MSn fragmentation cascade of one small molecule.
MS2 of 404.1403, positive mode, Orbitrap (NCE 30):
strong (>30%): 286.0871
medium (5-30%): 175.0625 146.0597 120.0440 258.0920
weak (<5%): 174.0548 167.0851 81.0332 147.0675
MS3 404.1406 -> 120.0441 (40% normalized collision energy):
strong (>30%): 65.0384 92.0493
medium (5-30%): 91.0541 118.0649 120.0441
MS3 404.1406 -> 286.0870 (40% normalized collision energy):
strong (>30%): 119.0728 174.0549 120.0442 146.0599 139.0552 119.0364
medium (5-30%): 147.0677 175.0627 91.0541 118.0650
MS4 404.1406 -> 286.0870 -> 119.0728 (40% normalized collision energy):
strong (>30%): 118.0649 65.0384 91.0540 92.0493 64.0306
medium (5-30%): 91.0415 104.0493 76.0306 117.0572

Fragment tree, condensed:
C23H19FN3O3+ -(C16H13FN2O2)-> C7H6NO+
1. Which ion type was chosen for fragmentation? [M+H]+
2. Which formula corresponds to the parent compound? C23H18FN3O3
3. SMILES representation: CC(Oc1ccccc1F)C(=O)Nc1ccc(-c2nc(-c3ccccc3)no2)cc1
4. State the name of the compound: 2-(2-fluorophenoxy)-N-[4-(3-phenyl-1,2,4-oxadiazol-5-yl)phenyl]propanamide
